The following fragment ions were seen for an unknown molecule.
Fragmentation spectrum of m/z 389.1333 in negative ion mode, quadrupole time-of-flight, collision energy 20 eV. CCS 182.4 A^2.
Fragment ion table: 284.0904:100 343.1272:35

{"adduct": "[M+HCOO]-", "neutral_mass": "344.1348", "precursor_ion": "C17H20F3N2O5-", "neutral_losses": "CH2O2 (formic acid from the adduct) to 343.1272", "formula": "C16H19F3N2O3", "rdbe": "7", "smiles": "Cc1cc(C(F)(F)F)ccc1C(=O)N1CCCC(O)(CC(N)=O)C1"}
